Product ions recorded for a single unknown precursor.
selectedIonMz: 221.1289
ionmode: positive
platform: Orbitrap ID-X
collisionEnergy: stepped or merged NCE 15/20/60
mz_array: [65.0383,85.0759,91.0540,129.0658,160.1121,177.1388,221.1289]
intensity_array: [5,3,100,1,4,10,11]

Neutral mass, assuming [M+H]+: 221.1289 - 1.0073 = 220.1216 Da.
Against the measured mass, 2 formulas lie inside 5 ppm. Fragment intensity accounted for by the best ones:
C12H16N2O2 +2.0 ppm, 100%
C9H17FN2O3 -3.2 ppm, 3%
Note: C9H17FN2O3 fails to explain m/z 160.1121, but C12H16N2O2 accounts for it as C11H14N+.
Scoring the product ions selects C12H16N2O2 (mass error +2.0 ppm, RDBE 6).
Annotated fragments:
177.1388 C11H17N2+, loss of carbon dioxide (CO2)
160.1121 C11H14N+, loss of CH3NO2
91.0540 C7H7+, loss of C5H10N2O2; benzyl/tropylium
Substructure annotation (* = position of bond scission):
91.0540 *Cc1ccccc1
Spectrum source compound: NC1CCN(C(=O)OCc2ccccc2)C1, C12H16N2O2.
